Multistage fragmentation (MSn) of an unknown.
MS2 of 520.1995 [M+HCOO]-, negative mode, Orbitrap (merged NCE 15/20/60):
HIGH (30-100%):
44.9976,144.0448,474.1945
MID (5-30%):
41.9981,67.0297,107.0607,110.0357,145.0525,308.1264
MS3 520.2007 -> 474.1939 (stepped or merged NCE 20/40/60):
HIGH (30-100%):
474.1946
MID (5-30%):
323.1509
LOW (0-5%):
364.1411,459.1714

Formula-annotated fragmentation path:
C27H27FN5O5- -(CH2O2)-> C26H25FN5O3-
formula: C26H26FN5O3
smiles: COc1ccc2[nH]cc(CCNC(=O)c3cc4n(n3)CCCN(Cc3ccc(F)cc3)C4=O)c2c1
